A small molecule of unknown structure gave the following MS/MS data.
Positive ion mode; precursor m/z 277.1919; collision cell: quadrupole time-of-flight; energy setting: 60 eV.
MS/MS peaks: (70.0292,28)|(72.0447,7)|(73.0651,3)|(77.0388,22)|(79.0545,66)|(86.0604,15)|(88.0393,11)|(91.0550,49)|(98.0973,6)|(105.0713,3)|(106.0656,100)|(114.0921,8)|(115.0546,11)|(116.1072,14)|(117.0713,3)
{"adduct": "[M+H]+", "formula": "C16H24N2O2", "smiles": "CC1OCCN(C(=O)C(C)C(N)c2ccccc2)C1C"}
